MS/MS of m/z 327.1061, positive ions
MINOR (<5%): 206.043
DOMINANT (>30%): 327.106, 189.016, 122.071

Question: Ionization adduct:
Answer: [M+H]+
Question: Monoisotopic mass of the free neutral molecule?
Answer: 326.0991
Question: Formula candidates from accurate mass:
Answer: C14H21F3OS2 (+0.7 ppm), C14H13F3N4O2 (-0.7 ppm), C15H17F2N2O2P (-2.3 ppm), C17H12F2N4O (+2.8 ppm); 34 CHNOPSFCl formulas within 5 ppm
Question: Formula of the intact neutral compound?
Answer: C14H13F3N4O2
Question: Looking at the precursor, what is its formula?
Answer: C14H14F3N4O2+
Question: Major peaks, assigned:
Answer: 189.016 C8H4F3O2+; 122.071 C6H8N3+
Question: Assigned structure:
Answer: O=C(NC1CCCn2ncnc21)c1ccccc1OC(F)(F)F
Question: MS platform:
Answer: Orbitrap ID-X
Question: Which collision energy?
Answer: NCE 20
